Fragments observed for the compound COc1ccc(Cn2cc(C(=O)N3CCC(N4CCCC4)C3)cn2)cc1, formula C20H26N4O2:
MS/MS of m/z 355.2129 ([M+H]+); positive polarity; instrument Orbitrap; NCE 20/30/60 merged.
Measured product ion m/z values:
121.0646 1.00 C8H9O+, 215.0815 0.17 C12H11N2O2+, 284.1395 0.13 C16H18N3O2+, 327.1815 0.02 C18H23N4O2+, 355.2125 0.43 C20H27N4O2+
